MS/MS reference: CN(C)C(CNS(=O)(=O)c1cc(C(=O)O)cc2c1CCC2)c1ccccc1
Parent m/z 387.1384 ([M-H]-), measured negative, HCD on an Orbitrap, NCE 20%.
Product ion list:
strong (>30%): 387.1378 343.1481
medium (5-30%): 227.0855 181.0324
weak (<5%): 196.0428
